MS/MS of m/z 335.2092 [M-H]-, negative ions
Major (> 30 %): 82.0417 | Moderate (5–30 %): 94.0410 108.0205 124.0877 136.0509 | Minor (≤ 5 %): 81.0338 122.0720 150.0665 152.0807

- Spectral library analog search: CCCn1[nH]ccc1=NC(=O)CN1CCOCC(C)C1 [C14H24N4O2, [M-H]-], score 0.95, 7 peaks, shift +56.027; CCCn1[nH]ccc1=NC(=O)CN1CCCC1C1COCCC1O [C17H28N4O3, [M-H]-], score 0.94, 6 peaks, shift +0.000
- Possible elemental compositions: C17H28N4O3 (+1.0 ppm), C15H30F2N4S (+1.6 ppm), C17H36O2S2 (+2.4 ppm); 19 CHNOPSFCl formulas within 10 ppm
- What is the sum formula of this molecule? C17H28N4O3
- Major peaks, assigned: 150.0665 C7H8N3O-; 136.0509 C6H6N3O-; 124.0877 C6H10N3-; 108.0205 C4H2N3O-; 94.0410 C4H4N3-; 82.0417 C3H4N3-
- Propose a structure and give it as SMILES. CCCn1[nH]ccc1=NC(=O)CN1CC(C)(C)OC2(CCOC2)C1
- Instrument: Bruker timsTOF Pro 2
- Which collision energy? 60 eV
- Collision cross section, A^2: 187.9
